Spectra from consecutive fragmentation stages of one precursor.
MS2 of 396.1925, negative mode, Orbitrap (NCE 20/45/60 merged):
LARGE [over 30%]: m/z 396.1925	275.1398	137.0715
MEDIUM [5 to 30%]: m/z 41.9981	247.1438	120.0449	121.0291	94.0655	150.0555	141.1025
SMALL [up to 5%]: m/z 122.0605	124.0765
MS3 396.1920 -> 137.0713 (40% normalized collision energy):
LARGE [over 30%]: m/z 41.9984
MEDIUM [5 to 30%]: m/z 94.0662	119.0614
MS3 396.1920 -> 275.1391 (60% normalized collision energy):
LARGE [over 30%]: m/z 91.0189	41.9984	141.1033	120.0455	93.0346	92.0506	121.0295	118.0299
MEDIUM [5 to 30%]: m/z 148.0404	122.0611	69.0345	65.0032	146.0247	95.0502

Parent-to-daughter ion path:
C22H26N3O4- -(C15H17NO3)-> C7H9N2O-
C22H26N3O4- -(C7H7NO)-> C15H19N2O3-
So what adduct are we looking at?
[M-H]-
Deduce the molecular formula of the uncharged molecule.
C22H27N3O4
Candidate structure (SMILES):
Cc1cc(C)c(C(=O)N2CCC(CC(=O)NCc3ccc4c(c3)OCO4)CC2)[nH]1
What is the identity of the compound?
N-[(2H-1,3-BENZODIOXOL-5-YL)METHYL]-2-[1-(3,5-DIMETHYL-1H-PYRROLE-2-CARBONYL)PIPERIDIN-4-YL]ACETAMIDE
